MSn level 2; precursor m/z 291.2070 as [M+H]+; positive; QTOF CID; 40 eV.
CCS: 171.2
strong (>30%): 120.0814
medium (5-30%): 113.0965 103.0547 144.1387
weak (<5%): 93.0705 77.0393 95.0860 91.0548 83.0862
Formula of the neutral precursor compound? C17H26N2O2
What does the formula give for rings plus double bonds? 6
Structure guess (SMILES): CN(CCC1CCOCC1)C(=O)C(N)Cc1ccccc1
